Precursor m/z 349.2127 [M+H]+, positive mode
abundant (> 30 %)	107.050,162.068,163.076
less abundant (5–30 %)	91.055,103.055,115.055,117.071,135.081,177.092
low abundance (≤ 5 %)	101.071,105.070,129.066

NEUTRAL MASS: 348.2049
CANDIDATE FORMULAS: C19H28N2O4 (+1.5 ppm), C17H30F2N2OS (+2.1 ppm), C12H25FN8O3 (+5.9 ppm), C22H30ClF (+9.8 ppm); 30 CHNOPSFCl formulas within 10 ppm
FORMULA: C19H28N2O4
FRAGMENTS: 177.092 C11H13O2+, 163.076 C10H11O2+, 162.068 C10H10O2+, 135.081 C9H11O+, 117.071 C9H9+, 115.055 C9H7+, 107.050 C7H7O+, 91.055 C7H7+
GROUPS: amide, methoxy, benzene ring
SMILES: CC=Cc1ccc(OCC(=O)N(C)CC(=O)NC(C)(C)C)c(OC)c1
NAME: N-[(tert-butylcarbamoyl)methyl]-2-[2-methoxy-4-(prop-1-en-1-yl)phenoxy]-N-methylacetamide
INSTRUMENT: Bruker timsTOF Pro 2
COLLISION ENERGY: 40 eV
CCS: 194.5
